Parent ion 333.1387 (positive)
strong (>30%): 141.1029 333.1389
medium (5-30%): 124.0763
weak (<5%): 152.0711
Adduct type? [M+H]+. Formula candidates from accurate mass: C16H20N4O2S (+2.2 ppm), C13H19ClF2N6 (-4.1 ppm), C9H23ClFN6O2P (+6.5 ppm), C9H17FN10OS (+6.8 ppm), C13H16N8O3 (-9.4 ppm); 65 CHNOPSFCl formulas within 10 ppm. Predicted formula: C16H20N4O2S. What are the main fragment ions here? 141.1029 C7H13N2O+; 124.0763 C7H10NO+. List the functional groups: amide, tertiary amine, nitrile, pyrrolidine, thiophene. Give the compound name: 1-[1-({3-cyano-4H,5H,6H-cyclopenta[b]thiophen-2-yl}carbamoyl)ethyl]pyrrolidine-3-carboxamide. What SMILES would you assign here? CC(C(=O)Nc1sc2c(c1C#N)CCC2)N1CCC(C(N)=O)C1. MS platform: Bruker timsTOF Pro 2. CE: 20 eV. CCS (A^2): 180.7.
